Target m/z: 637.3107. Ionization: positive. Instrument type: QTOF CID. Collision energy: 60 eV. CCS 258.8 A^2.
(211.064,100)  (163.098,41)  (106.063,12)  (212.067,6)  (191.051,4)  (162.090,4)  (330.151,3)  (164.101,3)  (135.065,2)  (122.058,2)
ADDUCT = [2M+Na]+
NEUTRAL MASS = 307.1606
FORMULA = C17H25NO2S
RDBE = 6
SMILES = Cc1ccc(C)c(CS(=O)C(C)C(=O)NC2CCCC2)c1
